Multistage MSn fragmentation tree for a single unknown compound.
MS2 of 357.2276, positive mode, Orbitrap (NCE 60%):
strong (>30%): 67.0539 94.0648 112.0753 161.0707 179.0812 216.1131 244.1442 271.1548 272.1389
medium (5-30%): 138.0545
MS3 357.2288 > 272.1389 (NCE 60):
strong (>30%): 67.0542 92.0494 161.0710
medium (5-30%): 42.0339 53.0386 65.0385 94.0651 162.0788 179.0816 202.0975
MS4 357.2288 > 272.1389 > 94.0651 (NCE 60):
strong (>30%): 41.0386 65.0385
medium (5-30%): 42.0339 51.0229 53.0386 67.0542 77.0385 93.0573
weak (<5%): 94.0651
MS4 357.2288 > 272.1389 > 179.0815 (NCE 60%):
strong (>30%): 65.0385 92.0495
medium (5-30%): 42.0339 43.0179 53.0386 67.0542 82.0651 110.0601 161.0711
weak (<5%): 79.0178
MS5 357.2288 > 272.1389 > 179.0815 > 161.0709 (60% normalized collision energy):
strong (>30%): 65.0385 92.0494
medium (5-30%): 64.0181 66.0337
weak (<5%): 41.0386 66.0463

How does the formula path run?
C20H29N4O2+ -(C5H11N)-> C15H18N3O2+ -(C9H10N2O2)-> C6H8N+
- Which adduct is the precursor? [M+H]+
- Molecular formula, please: C20H28N4O2
- Structure, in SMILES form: Cc1nc(N2CCCC(C(=O)NC3CCCC3)C2)c2c(C)c(C)oc2n1
- Which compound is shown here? N-CYCLOPENTYL-1-{2,5,6-TRIMETHYLFURO[2,3-D]PYRIMIDIN-4-YL}PIPERIDINE-3-CARBOXAMIDE
